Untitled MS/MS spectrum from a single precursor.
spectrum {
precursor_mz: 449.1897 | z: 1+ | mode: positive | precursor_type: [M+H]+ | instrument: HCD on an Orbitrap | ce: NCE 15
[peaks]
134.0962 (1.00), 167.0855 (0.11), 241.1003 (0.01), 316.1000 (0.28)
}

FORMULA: C26H28N2O3S
SMILES: C(=O)(CC(c1ccccc1)c1ccccc1)NCCS(=O)(=O)N1CCc2ccccc2C1
